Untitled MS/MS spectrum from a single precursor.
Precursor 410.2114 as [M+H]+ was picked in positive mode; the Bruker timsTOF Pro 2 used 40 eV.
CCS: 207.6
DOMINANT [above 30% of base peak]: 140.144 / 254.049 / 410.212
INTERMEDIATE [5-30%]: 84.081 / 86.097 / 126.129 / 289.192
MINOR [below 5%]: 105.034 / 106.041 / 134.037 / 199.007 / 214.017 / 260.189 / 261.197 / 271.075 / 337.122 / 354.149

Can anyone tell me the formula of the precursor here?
C20H32N3O4S+
Fragment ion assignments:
337.122 C16H21N2O4S+; 289.192 C17H25N2O2+; 254.049 C11H12NO4S+; 140.144 C9H18N+; 126.129 C8H16N+; 86.097 C5H12N+; 84.081 C5H10N+
Elemental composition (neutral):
C20H31N3O4S
Identified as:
3-(cyclopropylsulfamoyl)-4-methoxy-N-{[(2R)-1-(2-methylpropyl)pyrrolidin-2-yl]methyl}benzamide
Structure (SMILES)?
COc1ccc(C(=O)NCC2CCCN2CC(C)C)cc1S(=O)(=O)NC1CC1
